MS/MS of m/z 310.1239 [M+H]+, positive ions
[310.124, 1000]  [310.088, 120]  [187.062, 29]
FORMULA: C19H16FNO2
PRECURSOR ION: C19H17FNO2+
SMILES: CCc1c(O)cc(-c2ccc(F)cc2)n(-c2ccccc2)c1=O
INSTRUMENT: Orbitrap ID-X
COLLISION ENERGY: NCE 20%
